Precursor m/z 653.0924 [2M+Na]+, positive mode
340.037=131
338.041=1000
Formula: C12H14FN3O2S2
Instrument: Bruker timsTOF Pro 2
Collision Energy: 20 eV
Ccs: 247.7
